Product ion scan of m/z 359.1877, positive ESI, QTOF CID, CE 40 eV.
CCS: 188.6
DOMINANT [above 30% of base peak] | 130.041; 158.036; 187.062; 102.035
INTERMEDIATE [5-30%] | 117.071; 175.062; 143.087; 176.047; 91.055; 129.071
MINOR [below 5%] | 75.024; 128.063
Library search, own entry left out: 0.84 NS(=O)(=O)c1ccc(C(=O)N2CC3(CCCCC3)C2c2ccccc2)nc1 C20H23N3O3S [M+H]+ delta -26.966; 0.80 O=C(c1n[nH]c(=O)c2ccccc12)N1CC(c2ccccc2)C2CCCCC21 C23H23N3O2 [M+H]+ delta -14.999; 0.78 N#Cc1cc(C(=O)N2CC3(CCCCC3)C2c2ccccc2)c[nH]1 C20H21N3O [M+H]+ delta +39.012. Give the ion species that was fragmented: [M+H]+. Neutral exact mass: 358.1794. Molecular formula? C22H22N4O. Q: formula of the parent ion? C22H23N4O+. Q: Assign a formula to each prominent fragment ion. 187.062 C9H7N4O+; 175.062 C8H7N4O+; 158.036 C8H4N3O+; 143.087 C11H11+; 130.041 C7H4N3+; 117.071 C9H9+; 102.035 C7H4N+; 91.055 C7H7+. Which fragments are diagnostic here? 91.055 = benzyl/tropylium. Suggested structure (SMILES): O=C(c1nnc2ccccc2n1)N1CC2(CCCCC2)C1c1ccccc1.
